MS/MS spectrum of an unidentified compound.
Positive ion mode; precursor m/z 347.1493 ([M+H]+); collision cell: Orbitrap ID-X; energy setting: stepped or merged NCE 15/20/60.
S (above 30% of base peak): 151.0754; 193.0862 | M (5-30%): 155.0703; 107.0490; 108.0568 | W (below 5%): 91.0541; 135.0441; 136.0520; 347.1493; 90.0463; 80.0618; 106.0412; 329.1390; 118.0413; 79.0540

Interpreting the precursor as [M+H]+ gives M = 347.1493 - 1.0073, i.e. 346.1420 Da.
Accurate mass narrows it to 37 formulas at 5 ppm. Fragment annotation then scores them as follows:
C12H22N6O4S -0.9 ppm, 100%
C19H22O6 +1.1 ppm, 100%
C16H23FO7 -2.2 ppm, 100%
Tie-break: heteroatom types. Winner C19H22O6 (+1.1 ppm, RDBE 9); runner-up C16H23FO7 needs more element kinds.
Peak-by-peak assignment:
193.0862 C11H13O3+, loss of C8H10O3
155.0703 C8H11O3+, loss of C11H12O3
151.0754 C9H11O2+, loss of C10H12O4
135.0441 C8H7O2+, loss of C11H16O4; methylenedioxybenzyl or methoxybenzoyl
108.0568 C7H8O+, loss of C12H15O5
107.0490 C7H7O+, loss of C12H16O5; hydroxybenzyl
91.0541 C7H7+, loss of C12H16O6; benzyl/tropylium
Fragment-to-structure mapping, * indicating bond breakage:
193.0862 *C(=O)CCc1ccc(OC)c(OC)c1
155.0703 *c1c(O)cc(OC)cc1OC
151.0754 *Cc1ccc(OC)c(OC)c1
135.0441 *c1ccc(OC)c(OC)c1
Structure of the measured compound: 3-(3,4-dimethoxyphenyl)-1-(2-hydroxy-4,6-dimethoxyphenyl)propan-1-one, C19H22O6, COc1cc(O)c(C(=O)CCc2ccc(OC)c(OC)c2)c(OC)c1.
Predicted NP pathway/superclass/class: Shikimates and Phenylpropanoids / Flavonoids
Reported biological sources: Garcinia nervosa
